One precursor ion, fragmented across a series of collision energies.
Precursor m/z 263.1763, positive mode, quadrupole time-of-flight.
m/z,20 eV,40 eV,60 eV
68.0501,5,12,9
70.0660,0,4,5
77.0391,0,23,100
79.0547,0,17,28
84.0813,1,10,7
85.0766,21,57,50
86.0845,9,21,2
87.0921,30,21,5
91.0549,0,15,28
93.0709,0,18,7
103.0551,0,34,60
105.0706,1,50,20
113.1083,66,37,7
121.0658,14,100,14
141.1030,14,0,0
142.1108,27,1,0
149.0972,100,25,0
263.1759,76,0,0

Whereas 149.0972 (C10H13O+) is the most intense fragment under gentle conditions, 77.0391 (C6H5+) prevails under harsh ones.
- Which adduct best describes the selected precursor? [M+H]+
- Write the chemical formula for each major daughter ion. 149.0972 C10H13O+; 142.1108 C7H14N2O+; 141.1030 C7H13N2O+; 121.0658 C8H9O+; 113.1083 C6H13N2+; 105.0706 C8H9+; 103.0551 C8H7+; 93.0709 C7H9+
- Anyone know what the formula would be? C15H22N2O2
- Which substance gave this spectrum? 2-(2-ethylphenoxy)-1-(piperazin-1-yl)propan-1-one
- Structural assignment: CCc1ccccc1OC(C)C(=O)N1CCNCC1
